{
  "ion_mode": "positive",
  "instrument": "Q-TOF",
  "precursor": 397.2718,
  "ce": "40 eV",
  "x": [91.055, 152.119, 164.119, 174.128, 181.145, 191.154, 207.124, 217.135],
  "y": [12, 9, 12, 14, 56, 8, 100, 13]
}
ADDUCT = [M+H]+
PRECURSOR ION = C22H33N6O+
FRAGMENTS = 217.135 C13H17N2O+, 207.124 C10H15N4O+, 191.154 C12H19N2+, 181.145 C9H17N4+, 174.128 C12H16N+, 164.119 C9H14N3+, 152.119 C8H14N3+, 91.055 C7H7+
DIAGNOSTIC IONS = 91.055 = benzyl/tropylium
FORMULA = C22H32N6O
RDBE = 10
GROUPS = tertiary amine; urea; benzene ring; piperidine
SMILES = C1CN(Cc2ccccc2)CCC1NC(=O)NCCc1nnc2n1CCCCC2
